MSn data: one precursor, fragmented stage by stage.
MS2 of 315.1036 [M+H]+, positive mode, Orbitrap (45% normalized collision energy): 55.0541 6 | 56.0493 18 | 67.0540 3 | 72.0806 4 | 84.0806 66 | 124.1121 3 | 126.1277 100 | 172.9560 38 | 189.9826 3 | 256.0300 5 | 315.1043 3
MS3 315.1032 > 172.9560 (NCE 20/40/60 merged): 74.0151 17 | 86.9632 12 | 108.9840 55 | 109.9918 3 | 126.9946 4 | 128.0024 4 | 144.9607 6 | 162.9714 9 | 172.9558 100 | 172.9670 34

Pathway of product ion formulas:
C15H21Cl2N2O+ -(C8H18N2)-> C7H3Cl2O+
formula: C15H20Cl2N2O
smiles: CC(C)N1CCC(NC(=O)c2c(Cl)cccc2Cl)CC1
